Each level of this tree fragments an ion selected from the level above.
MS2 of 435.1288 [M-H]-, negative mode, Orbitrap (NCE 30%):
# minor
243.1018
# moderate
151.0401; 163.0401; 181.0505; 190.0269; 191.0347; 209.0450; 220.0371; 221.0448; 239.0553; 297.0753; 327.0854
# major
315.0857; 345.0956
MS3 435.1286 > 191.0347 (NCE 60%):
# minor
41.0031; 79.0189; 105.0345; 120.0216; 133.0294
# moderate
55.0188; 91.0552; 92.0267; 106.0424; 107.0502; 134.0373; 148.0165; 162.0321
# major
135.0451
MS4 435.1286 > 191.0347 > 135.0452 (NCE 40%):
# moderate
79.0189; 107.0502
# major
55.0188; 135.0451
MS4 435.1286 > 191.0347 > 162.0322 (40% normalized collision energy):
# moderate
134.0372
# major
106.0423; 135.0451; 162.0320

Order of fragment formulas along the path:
C21H23O10- -(C11H16O6)-> C10H7O4- -(C2O2)-> C8H7O2-
C21H23O10- -(C11H16O6)-> C10H7O4- -(CHO)-> C9H6O3-
What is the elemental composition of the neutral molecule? C21H24O10
Identify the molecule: Coatlin A
Identify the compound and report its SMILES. O=C(c1ccc(O)c(C2OC(CO)C(O)C(O)C2O)c1O)C(O)Cc1ccc(O)cc1
